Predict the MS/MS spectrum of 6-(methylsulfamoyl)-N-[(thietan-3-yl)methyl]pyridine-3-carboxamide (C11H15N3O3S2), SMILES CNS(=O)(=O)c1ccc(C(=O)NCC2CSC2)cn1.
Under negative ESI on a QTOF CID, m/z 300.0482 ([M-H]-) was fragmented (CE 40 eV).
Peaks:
<pre>
63.9621   5.4 O2S-
64.9703   13.6 HO2S-
93.9970   100.0 CH4NO2S-
171.0242   14.4 C6H7N2O2S-
</pre>
Ion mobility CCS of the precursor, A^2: 171.1
